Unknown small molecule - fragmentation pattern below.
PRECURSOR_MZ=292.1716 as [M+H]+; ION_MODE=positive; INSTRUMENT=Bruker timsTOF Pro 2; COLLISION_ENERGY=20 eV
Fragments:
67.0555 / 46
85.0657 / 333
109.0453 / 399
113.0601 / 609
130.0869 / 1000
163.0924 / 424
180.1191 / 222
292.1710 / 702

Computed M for [M+H]+: 292.1716 - 1.0073 = 291.1643
10 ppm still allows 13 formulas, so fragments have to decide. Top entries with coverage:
C17H22FNO2 +3.0 ppm, 88%
C9H21N7O4 -4.0 ppm, 53%
C12H25N3O3S +9.1 ppm, 60%
Evidence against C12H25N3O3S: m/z 163.0924 is matched only by C11H12F+ from C17H22FNO2.
Most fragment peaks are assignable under C17H22FNO2, so it is kept (+3.0 ppm, RDBE 7).
So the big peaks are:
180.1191 C11H15FN+, loss of C6H8O2
163.0924 C11H12F+, loss of C6H11NO2
130.0869 C6H12NO2+, loss of C11H11F
113.0601 C6H9O2+, loss of C11H14FN
109.0453 C7H6F+, loss of C10H17NO2; fluorobenzyl
85.0657 C5H9O+, loss of C12H14FNO
67.0555 C5H7+, loss of C12H16FNO2
Substructure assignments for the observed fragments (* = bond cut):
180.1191 *NC1(Cc2cccc(F)c2)CCC1
163.0924 *C1(Cc2cccc(F)c2)CCC1
130.0869 *NC(=O)C1CCOCC1
113.0601 *C(=O)C1CCOCC1
Identified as N-{1-[(3-fluorophenyl)methyl]cyclobutyl}oxane-4-carboxamide (C17H22FNO2); SMILES: O=C(NC1(Cc2cccc(F)c2)CCC1)C1CCOCC1
